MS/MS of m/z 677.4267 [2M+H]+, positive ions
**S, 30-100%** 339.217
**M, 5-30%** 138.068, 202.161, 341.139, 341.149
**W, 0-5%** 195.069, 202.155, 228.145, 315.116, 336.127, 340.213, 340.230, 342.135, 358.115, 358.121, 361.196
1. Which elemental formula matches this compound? C20H26N4O
2. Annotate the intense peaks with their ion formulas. 339.217 C20H27N4O+; 202.161 C14H20N+; 138.068 C6H8N3O+
3. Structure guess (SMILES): Cc1nn(C)c(N)c1C(=O)N1CCCC1C1CCCc2ccccc21
4. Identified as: 1,3-dimethyl-4-[2-(1,2,3,4-tetrahydronaphthalen-1-yl)pyrrolidine-1-carbonyl]-1H-pyrazol-5-amine
5. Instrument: Bruker timsTOF Pro 2
6. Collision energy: 20/40/60 eV combined
7. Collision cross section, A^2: 251.8
